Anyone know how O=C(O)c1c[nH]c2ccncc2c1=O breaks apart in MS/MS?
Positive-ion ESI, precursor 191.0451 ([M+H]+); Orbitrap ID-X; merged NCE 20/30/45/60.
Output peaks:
INTENSE, 30-100%: 147.0551 [C8H7N2O+], 191.0452 [C9H7N2O3+]
MODERATE, 5-30%: 65.0384, 78.0336, 92.0493, 117.0446 [C7H5N2+], 119.0602 [C7H7N2+], 145.0396 [C8H5N2O+]
